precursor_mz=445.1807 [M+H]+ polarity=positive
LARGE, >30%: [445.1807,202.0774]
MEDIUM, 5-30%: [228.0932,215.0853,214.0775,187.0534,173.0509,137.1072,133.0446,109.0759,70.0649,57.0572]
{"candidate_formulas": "C21H25FN6O2S (-2.1 ppm), C14H30FN6O5PS (+3.2 ppm), C15H30ClF5N4OS (-3.3 ppm), C13H26F2N8O5S (+4.3 ppm), C20H32ClF3O3S (+4.8 ppm); 103 CHNOPSFCl formulas within 5 ppm", "formula": "C21H25FN6O2S", "smiles": "CCn1nc(C)c(S(=O)(=O)N(C)C2CN(c3ccc(-c4ccc(F)cc4)nn3)C2)c1C", "instrument": "Orbitrap ID-X", "collision_energy": "NCE 20/45/60 merged"}
